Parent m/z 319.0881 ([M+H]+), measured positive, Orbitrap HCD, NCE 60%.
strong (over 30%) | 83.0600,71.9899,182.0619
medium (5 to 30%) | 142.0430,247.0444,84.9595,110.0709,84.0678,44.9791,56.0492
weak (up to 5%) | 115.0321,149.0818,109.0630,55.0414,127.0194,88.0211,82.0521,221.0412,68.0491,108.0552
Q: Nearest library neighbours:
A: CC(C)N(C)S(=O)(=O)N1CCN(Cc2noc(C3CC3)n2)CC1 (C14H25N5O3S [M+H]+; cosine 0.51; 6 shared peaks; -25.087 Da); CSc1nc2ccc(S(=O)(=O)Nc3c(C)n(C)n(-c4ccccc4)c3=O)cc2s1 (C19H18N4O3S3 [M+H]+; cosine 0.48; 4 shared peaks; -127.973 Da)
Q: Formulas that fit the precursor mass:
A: C21H15ClO (-1.0 ppm), C16H12F2N2O3 (-2.4 ppm), C11H18N4O3S2 (-3.8 ppm), C18H16ClFO2 (-4.6 ppm); 41 CHNOPSFCl formulas within 5 ppm
Q: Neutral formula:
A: C11H18N4O3S2
Q: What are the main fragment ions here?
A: 182.0619 C7H10N4S+, 83.0600 C4H7N2+, 71.9899 C2H2NS+
Q: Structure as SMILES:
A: C1CN(S(=O)(=O)C2CC2)CCN1c1nc(COC)ns1
